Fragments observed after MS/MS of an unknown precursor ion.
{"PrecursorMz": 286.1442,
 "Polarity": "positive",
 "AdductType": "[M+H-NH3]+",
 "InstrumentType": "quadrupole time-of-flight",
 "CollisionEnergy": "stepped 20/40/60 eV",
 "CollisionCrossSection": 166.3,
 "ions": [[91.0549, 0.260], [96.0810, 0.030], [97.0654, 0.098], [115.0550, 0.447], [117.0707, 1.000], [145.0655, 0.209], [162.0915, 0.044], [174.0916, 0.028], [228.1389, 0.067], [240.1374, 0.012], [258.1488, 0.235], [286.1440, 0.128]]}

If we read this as [M+H-NH3]+, the neutral should be 286.1442 + 16.0193 = 302.1635 Da.
Mass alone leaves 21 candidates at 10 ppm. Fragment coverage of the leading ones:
C10H22N8OS -0.8 ppm, 100%
C17H22N2O3 +1.4 ppm, 100%
C11H23N6O2P +4.8 ppm, 100%
C10H19FN8O2 +6.5 ppm, 100%
C15H21F3N2O +9.5 ppm, 97%
Fragment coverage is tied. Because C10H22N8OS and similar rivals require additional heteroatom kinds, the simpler C17H22N2O3 is chosen (+1.4 ppm; RDBE 8).
Fragment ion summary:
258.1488 C16H20NO2+, loss of carbon monoxide (CO)
228.1389 C15H18NO+, loss of C2H2O2
145.0655 C10H9O+, loss of C7H11NO2
117.0707 C9H9+, loss of C8H11NO3
115.0550 C9H7+, loss of C8H13NO3
97.0654 C6H9O+, loss of C11H11NO2
91.0549 C7H7+, loss of C10H13NO3
Portions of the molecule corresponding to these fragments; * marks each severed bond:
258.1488 *C1(CNC(=O)C2(c3ccccc3)CC2)CCOCC1
145.0655 *C(=O)C1(c2ccccc2)CC1
117.0707 *C1(c2ccccc2)CC1
115.0550 *C1(c2ccccc2)CC1
The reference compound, NC(=O)C1(CNC(=O)C2(c3ccccc3)CC2)CCOCC1, has the formula C17H22N2O3.
